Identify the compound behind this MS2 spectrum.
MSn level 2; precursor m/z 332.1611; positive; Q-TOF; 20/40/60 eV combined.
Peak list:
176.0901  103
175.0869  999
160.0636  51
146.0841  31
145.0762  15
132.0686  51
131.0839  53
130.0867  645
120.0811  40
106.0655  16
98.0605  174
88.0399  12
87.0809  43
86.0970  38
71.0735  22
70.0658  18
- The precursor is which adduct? [M+H]+
- What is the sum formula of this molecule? C17H21N3O4
- Proposed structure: COC(=O)NC(C(=O)Nc1cccc(-c2ncco2)c1C)C(C)C
